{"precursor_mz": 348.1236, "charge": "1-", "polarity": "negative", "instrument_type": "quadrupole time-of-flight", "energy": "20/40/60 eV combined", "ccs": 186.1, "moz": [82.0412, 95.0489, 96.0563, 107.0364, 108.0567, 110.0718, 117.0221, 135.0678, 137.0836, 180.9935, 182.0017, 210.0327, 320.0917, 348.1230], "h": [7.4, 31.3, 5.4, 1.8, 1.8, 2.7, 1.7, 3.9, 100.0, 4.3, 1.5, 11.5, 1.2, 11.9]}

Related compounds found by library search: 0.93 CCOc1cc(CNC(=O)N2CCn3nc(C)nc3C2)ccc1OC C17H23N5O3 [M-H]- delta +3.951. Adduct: [M-H]-. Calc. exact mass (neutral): 349.1306. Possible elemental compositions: C9H19F4N7OS (+0.2 ppm), C16H20ClN5O2 (+0.9 ppm), C11H23ClF3N5S (-1.7 ppm), C10H22ClF2N5O4 (-5.6 ppm); 70 CHNOPSFCl formulas within 10 ppm. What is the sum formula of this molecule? C16H20ClN5O2. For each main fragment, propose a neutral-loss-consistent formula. 210.0327 C10H9ClNO2-; 137.0836 C6H9N4-; 82.0412 C3H4N3-. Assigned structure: CCOc1cc(Cl)ccc1CNC(=O)N1CCn2nc(C)nc2C1. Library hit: N-[(4-chloro-2-ethoxyphenyl)methyl]-2-methyl-5H,6H,7H,8H-[1,2,4]triazolo[1,5-a]pyrazine-7-carboxamide.
